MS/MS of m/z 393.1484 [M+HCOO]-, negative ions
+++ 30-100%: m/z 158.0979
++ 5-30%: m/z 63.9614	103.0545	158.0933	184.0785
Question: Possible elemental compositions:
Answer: C18H24N2O3S (-1.6 ppm), C19H25O4P (+3.3 ppm), C15H22F6O2 (-6.3 ppm), C23H21FO2 (-6.8 ppm); 67 CHNOPSFCl formulas within 10 ppm
Question: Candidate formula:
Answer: C18H24N2O3S
Question: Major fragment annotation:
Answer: 158.0979 C11H12N-, 103.0545 C8H7-, 63.9614 O2S-
Question: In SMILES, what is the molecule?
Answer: O=C(NCC1CCS(=O)(=O)CC1)N1CCC=C(c2ccccc2)C1
Question: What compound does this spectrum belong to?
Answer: N-[(1,1-dioxo-1lambda6-thian-4-yl)methyl]-5-phenyl-1,2,3,6-tetrahydropyridine-1-carboxamide
Question: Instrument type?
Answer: Bruker timsTOF Pro 2
Question: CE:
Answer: 60 eV
Question: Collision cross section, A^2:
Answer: 209.0
